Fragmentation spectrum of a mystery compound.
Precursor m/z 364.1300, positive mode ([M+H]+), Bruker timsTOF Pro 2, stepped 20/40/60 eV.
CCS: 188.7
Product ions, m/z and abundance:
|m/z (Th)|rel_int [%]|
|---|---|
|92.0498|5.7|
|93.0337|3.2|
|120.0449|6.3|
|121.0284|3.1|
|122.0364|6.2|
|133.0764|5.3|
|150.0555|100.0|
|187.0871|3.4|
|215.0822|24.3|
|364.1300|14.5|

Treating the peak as [M+H]+ leaves a neutral of 364.1300 - 1.0073 = 363.1227 Da.
Accurate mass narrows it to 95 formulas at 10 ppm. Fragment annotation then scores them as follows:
C13H17N9O2S +0.4 ppm, 100%
C17H18FN3O5 -0.9 ppm, 100%
C20H17N3O4 +2.3 ppm, 100%
Parsimony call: C20H17N3O4 (+2.3 ppm, RDBE 14) beats C13H17N9O2S, which covers the fragments equally but needs more heteroatom kinds.
Fragment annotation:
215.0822 C12H11N2O2+, loss of C8H7NO2
150.0555 C8H8NO2+, loss of C12H10N2O2
133.0764 C8H9N2+, loss of C12H9NO4
120.0449 C7H6NO+, loss of C13H12N2O3
92.0498 C6H6N+, loss of C14H12N2O4
Match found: C20H17N3O4 / O=C(Nc1cccc2[nH]ccc12)C1CC(=O)N(c2ccc3c(c2)OCO3)C1
